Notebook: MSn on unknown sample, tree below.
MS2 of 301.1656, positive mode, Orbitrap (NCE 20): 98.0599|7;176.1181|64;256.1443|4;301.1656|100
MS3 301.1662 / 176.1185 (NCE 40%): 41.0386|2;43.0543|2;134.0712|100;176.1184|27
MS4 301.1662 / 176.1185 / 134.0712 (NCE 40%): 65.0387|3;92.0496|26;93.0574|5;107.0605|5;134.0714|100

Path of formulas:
C16H21N4O2+, minus C6H7NO2 gives C10H14N3+, minus C3H6 gives C7H8N3+
Fragmented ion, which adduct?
[M+H]+
Molecular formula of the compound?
C16H20N4O2
Structure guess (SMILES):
CCCn1c(NC(=O)C2CCCC(=O)N2)nc2ccccc21
